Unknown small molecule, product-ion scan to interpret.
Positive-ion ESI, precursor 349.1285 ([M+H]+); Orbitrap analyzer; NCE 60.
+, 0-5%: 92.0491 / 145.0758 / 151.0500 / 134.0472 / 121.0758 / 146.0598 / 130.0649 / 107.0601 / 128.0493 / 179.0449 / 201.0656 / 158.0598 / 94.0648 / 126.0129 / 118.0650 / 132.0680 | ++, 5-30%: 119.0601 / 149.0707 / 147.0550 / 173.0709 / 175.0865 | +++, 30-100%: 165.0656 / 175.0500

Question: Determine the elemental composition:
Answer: C19H16N4O3
Question: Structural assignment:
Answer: Cc1ccc(NC(=O)c2ccc3[nH]c(=O)n(C)c3c2)cc1-c1ncco1
